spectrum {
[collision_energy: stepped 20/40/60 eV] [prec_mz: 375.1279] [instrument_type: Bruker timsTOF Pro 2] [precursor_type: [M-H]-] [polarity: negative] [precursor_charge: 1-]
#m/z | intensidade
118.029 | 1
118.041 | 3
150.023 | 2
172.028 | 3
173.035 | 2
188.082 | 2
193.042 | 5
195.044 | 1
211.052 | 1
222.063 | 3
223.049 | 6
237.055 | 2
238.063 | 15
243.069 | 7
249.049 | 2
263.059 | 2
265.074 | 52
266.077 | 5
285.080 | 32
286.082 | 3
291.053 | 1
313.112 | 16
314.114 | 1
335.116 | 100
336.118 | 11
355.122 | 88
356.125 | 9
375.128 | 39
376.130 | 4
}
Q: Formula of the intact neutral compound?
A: C18H18F2N4O3
Q: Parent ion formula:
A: C18H17F2N4O3-
Q: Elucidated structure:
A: C(=O)(Nc1cc(C(=O)Nc2cc(NC(C)=O)c(F)cc2F)ccn1)C(C)C
